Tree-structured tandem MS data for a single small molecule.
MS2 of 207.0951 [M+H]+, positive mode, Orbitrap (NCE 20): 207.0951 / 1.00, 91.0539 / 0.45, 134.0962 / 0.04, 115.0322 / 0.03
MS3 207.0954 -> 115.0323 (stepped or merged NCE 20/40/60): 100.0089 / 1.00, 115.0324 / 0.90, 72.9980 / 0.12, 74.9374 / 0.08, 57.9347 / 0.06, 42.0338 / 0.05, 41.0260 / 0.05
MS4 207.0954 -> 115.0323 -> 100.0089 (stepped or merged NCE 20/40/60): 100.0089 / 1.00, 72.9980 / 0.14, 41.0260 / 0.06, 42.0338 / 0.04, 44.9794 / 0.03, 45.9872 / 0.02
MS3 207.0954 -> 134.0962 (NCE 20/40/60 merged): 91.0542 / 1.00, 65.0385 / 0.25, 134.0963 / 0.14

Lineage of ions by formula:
C11H15N2S+ -(C7H8)-> C4H7N2S+ -(CH3)-> C3H4N2S+
C11H15N2S+ -(C2H3NS)-> C9H12N+
FORMULA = C11H14N2S
SMILES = CSC1=NCCN1Cc1ccccc1
